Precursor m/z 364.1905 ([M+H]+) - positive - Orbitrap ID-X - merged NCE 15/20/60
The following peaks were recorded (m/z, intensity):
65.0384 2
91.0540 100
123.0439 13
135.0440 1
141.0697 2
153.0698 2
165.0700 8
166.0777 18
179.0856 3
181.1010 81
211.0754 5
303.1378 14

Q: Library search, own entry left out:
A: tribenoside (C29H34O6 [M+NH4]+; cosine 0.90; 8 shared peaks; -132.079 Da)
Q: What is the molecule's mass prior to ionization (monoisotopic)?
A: 363.1834
Q: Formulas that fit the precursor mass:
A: C15H26F5NO3 (-0.2 ppm), C23H25NO3 (-0.6 ppm), C18H28F3NOS (-3.2 ppm); 24 CHNOPSFCl formulas within 5 ppm
Q: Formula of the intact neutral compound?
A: C23H25NO3
Q: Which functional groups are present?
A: alcohol, secondary amine, benzene ring
Q: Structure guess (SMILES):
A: OCCNCc1ccc(OCc2ccccc2)c(OCc2ccccc2)c1
